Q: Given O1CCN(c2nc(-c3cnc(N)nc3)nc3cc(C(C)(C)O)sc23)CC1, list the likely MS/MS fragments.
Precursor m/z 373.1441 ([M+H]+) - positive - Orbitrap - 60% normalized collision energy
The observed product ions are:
(228.034, 33)(C10H6N5S+) (230.050, 6)(C10H8N5S+) (244.065, 8)(C11H10N5S+) (271.076, 25)(C12H11N6S+) (286.076, 8)(C13H12N5OS+) (313.087, 7)(C14H13N6OS+) (314.095, 6) (315.103, 61)(C14H15N6OS+) (329.119, 5)(C15H17N6OS+) (357.113, 100)(C16H17N6O2S+) (358.121, 46)(C16H18N6O2S+) (373.144, 39)(C17H21N6O2S+)
